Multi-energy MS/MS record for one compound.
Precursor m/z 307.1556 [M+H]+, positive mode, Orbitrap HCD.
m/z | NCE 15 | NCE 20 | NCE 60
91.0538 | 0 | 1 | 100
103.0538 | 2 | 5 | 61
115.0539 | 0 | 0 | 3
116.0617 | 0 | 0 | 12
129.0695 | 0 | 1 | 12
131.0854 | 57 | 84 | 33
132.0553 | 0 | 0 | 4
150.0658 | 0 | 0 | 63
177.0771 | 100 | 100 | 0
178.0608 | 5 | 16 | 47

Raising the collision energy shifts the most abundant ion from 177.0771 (C8H9N4O+) to 91.0538 (C7H7+).
Question: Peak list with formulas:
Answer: 177.0771 C8H9N4O+, 131.0854 C10H11+, 129.0695 C10H9+, 116.0617 C9H8+, 103.0538 C8H7+, 91.0538 C7H7+
Question: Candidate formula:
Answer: C18H18N4O
Question: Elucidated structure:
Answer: Cn1cnc2c(C(=O)NC3(c4ccccc4)CCC3)ccnc21
